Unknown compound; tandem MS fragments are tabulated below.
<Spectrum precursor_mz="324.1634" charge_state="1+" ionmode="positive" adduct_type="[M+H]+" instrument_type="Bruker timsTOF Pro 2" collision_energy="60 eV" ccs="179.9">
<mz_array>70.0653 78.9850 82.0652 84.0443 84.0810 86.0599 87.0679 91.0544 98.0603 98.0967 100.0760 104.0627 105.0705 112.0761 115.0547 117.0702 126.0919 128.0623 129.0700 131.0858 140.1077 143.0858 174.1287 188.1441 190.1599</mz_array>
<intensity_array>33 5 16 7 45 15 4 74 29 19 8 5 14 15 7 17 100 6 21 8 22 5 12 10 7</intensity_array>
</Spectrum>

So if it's [M+H]+, the molecule itself is 324.1634 - 1.0073 = 323.1561 Da.
Accurate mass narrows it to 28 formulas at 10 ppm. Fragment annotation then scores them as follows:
C15H19F2N5O +1.1 ppm, 99%
C17H25NO3S +1.9 ppm, 100%
C14H21N5O4 -10.0 ppm, 99%
Coverage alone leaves C17H25NO3S and C14H21N5O4 tied. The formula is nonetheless C17H25NO3S (+1.9 ppm, RDBE 6).
My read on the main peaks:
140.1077 C8H14NO+, loss of C9H12O2S
129.0700 C10H9+, loss of C7H17NO3S
126.0919 C7H12NO+, loss of C10H14O2S
117.0702 C9H9+, loss of C8H17NO3S
98.0967 C6H12N+, loss of C11H14O3S
98.0603 C5H8NO+, loss of C12H18O2S
91.0544 C7H7+, loss of C10H19NO3S; benzyl/tropylium
84.0810 C5H10N+, loss of C12H16O3S; tetrahydropyridinium (piperidine type)
70.0653 C4H8N+, loss of C13H18O3S
For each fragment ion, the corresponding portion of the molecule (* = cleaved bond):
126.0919 *CC1CCN(C(*)=O)CC1
117.0702 *C(*)CCc1ccccc1
98.0967 *CC1CCN(*)CC1
91.0544 *Cc1ccccc1
Confirmed: c1ccccc1CCC1CCN(C(=O)C(C)S(C)(=O)=O)CC1 (C17H25NO3S).
